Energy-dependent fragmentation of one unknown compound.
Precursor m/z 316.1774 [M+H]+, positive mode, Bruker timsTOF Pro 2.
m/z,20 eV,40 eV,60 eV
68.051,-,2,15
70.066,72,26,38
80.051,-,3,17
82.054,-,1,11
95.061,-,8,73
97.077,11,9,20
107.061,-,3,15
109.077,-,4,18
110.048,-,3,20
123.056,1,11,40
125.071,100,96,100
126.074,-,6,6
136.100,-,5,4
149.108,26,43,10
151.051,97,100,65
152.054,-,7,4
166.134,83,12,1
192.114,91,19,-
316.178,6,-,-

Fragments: 192.114 C10H14N3O+; 166.134 C9H16N3+; 151.051 C7H7N2O2+; 149.108 C9H13N2+; 125.071 C6H9N2O+; 123.056 C6H7N2O+; 109.077 C6H9N2+; 107.061 C6H7N2+
Formula: C16H21N5O2
Smiles: Cc1n[nH]c(C)c1C1CCCN1C(=O)Nc1cccn(C)c1=O
Name: 2-(3,5-dimethyl-1H-pyrazol-4-yl)-N-(1-methyl-2-oxo-1,2-dihydropyridin-3-yl)pyrrolidine-1-carboxamide
